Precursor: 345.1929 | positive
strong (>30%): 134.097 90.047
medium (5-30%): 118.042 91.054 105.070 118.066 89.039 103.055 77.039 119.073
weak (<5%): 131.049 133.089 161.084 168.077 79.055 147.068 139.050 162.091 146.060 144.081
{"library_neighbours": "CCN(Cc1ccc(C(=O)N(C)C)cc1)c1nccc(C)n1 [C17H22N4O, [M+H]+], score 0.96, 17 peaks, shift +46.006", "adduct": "[M+H]+", "formula": "C18H24N4O3", "smiles": "CCN(Cc1ccc(C(=O)N(C)C)cc1)c1nc(OC)cc(OC)n1", "name": "4-{[(4,6-dimethoxypyrimidin-2-yl)(ethyl)amino]methyl}-N,N-dimethylbenzamide", "instrument": "Bruker timsTOF Pro 2", "collision_energy": "60 eV", "ccs": "182.7"}
